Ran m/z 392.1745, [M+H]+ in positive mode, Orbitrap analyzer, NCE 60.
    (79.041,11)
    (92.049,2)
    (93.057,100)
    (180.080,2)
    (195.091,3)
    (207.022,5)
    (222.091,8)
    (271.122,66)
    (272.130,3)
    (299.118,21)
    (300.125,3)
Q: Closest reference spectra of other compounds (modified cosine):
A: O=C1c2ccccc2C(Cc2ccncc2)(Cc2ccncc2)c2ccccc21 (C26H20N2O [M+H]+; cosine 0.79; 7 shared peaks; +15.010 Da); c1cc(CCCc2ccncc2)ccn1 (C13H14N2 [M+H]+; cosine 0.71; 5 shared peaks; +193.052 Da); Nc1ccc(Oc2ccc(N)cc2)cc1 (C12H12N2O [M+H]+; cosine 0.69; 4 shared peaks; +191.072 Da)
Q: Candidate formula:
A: C26H21N3O
Q: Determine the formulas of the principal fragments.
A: 299.118 C20H15N2O+, 271.122 C19H15N2+, 222.091 C15H12NO+, 93.057 C6H7N+, 79.041 C5H5N+
Q: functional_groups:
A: lactam, benzene ring, pyridine
Q: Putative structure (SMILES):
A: O=C1N(c2ccccc2)c2ccccc2C1(Cc1ccncc1)Cc1ccncc1
Q: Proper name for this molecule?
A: Linopirdine
